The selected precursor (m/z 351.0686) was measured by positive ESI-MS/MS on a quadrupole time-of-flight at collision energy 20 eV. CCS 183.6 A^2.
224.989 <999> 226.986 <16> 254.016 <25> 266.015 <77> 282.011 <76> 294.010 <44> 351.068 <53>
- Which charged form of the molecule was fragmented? [M+H]+
- Determine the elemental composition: C15H15ClN4O2S
- PRECURSOR_FORMULA: C15H16ClN4O2S+
- Output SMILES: Cn1cc(C(=O)N2CC(=O)N(C3CC3)C2)c(-c2ccc(Cl)s2)n1
